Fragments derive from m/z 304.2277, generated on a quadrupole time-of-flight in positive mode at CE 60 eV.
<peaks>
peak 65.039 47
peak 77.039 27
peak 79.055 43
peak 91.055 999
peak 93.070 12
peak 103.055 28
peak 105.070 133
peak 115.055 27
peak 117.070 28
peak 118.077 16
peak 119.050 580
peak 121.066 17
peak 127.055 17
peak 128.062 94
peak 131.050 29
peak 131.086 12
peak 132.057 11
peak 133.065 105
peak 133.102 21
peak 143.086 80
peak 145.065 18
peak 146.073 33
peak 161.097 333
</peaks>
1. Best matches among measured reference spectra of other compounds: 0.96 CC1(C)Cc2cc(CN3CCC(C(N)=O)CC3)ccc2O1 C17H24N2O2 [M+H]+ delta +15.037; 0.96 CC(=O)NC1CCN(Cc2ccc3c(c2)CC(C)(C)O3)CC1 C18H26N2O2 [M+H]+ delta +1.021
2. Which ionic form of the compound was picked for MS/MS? [M+H]+
3. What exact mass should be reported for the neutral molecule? 303.2198
4. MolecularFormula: C19H29NO2
5. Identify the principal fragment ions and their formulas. 161.097 C11H13O+; 133.065 C9H9O+; 119.050 C8H7O+; 105.070 C8H9+; 91.055 C7H7+
6. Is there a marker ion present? 91.055 = benzyl/tropylium
7. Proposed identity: 1-[1-({[(2,2-dimethyl-2,3-dihydro-1-benzofuran-5-yl)methyl]amino}methyl)cyclopropyl]-2-methylpropan-1-ol
8. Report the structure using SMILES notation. C1(C)(C)Cc2cc(CNCC3(C(O)C(C)C)CC3)ccc2O1
